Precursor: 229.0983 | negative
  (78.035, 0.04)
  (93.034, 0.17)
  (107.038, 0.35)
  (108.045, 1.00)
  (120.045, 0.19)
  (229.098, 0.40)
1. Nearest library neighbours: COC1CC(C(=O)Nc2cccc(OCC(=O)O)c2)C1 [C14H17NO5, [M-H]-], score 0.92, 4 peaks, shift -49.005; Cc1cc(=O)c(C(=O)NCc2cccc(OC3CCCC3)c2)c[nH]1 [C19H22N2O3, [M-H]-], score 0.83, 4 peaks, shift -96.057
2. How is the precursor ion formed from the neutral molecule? [M-H]-
3. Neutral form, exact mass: 230.1055
4. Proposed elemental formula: C13H14N2O2
5. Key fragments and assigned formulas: 120.045 C7H6NO-, 108.045 C6H6NO-, 107.038 C6H5NO-, 93.034 C6H5O-, 78.035 C5H4N-
6. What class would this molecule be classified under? Diphenylmethanes
7. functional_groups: phenol; aniline nitrogen; benzene ring
8. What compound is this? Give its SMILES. Nc1ccc(O)c(Cc2cc(N)ccc2O)c1
9. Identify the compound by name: 2,2'-Methylenebis(4-aminophenol)
10. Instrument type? Orbitrap ID-X, MSn scans merged into one pseudo-MS2
11. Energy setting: stepped or merged NCE 20/30/40/60
